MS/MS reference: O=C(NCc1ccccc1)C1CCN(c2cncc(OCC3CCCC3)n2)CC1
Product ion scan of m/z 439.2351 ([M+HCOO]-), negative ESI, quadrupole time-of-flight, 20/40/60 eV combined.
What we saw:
109.0280  41,
110.0354  9 = C4H4N3O-,
160.0522  3 = C8H6N3O-,
192.1139  67 = C10H14N3O-,
200.1092  3 = C13H14NO-,
393.2293  100 = C23H29N4O2-
